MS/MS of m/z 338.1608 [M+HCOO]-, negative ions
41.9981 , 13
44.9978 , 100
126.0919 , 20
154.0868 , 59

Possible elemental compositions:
C16H23NO4 (-0.4 ppm), C10H24N5O3P (+3.1 ppm), C9H20F5N5 (-4.4 ppm), C9H20FN7O3 (+4.9 ppm), C17H19N5 (-4.9 ppm); 10 CHNOPSFCl formulas within 5 ppm
What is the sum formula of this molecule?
C16H23NO4
Precursor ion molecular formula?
C17H24NO6-
Note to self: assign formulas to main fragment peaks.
154.0868 C8H12NO2-, 126.0919 C7H12NO-, 44.9978 CHO2-, 41.9981 CNO-
Which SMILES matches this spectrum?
CCCCCC(=O)NC(Cc1ccc(O)cc1)C(=O)OC
What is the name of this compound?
Defensamide
Which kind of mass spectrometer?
Orbitrap ID-X
Which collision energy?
NCE 60
